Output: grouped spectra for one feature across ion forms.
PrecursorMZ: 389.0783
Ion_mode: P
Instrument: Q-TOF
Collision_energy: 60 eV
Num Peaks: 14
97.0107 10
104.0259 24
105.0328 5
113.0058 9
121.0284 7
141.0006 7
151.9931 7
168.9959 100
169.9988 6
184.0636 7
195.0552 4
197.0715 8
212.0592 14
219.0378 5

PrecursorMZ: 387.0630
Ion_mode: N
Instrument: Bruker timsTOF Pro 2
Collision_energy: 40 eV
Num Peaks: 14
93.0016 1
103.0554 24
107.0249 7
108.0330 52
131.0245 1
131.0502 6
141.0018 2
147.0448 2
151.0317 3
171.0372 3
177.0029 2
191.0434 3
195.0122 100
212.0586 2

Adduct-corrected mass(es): 388.0710 from 389.0783 as [M+H]+, 388.0703 from 387.0630 as [M-H]-.
Top-ranked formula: C16H15F3N2O4S. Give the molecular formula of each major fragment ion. from the [M+H]+ precursor, 168.9959 C7H5O3S+; 141.0006 C6H5O2S+; 113.0058 C5H5OS+; 104.0259 C7H4O+; 97.0107 C5H5S+. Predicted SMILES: CCS(=O)(=O)c1ccccc1C(=O)Nc1ccc(OCC(F)(F)F)nc1.
